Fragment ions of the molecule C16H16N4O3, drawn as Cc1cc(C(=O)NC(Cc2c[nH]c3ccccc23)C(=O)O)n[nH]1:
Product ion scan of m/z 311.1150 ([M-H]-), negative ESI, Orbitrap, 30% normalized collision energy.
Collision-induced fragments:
Major (above 30% of base peak): [41.9981 [CNO-],81.0454 [C4H5N2-],124.0512 [C5H6N3O-],138.0668 [C6H8N3O-],182.0565 [C7H8N3O3-]]
Moderate (5-30%): [116.0502 [C8H6N-],150.0668 [C7H8N3O-],267.1247 [C15H15N4O-]]
